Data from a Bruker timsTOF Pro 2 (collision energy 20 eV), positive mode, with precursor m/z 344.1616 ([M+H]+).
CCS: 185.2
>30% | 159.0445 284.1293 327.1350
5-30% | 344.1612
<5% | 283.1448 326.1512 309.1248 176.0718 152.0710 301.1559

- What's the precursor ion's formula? C18H22N3O4+
- Key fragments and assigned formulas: 327.1350 C18H19N2O4+; 284.1293 C17H18NO3+; 159.0445 C10H7O2+
- Give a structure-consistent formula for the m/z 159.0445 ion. C10H7O2+
- Which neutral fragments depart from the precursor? H3N (ammonia) to 327.1350
- Formula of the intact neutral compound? C18H21N3O4
- how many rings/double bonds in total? 10
- Functional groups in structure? amide; urea; benzene ring; furan
- Structure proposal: c12oc(C(=O)NC3CCC(C(=O)NC(N)=O)CC3)cc1cccc2C
